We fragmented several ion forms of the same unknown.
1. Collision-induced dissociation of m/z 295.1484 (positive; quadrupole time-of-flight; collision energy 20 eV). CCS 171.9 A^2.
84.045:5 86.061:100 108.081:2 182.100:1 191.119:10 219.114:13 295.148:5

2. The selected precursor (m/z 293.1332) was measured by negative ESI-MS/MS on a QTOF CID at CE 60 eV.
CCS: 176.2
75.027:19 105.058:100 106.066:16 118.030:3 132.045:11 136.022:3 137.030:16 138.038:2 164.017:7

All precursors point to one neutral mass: 294.1411 from 295.1484 as [M+H]+; 294.1405 from 293.1332 as [M-H]-.
Provide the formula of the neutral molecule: C15H22N2O2S
Which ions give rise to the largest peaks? from the [M+H]+ precursor, 219.114 C12H15N2O2+; 191.119 C11H15N2O+; 86.061 C4H8NO+; 84.045 C4H6NO+
Proposed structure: CC(C)SCc1cccc(NC(=O)C2COCCN2)c1
Identify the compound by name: N-{3-[(propan-2-ylsulfanyl)methyl]phenyl}morpholine-3-carboxamide
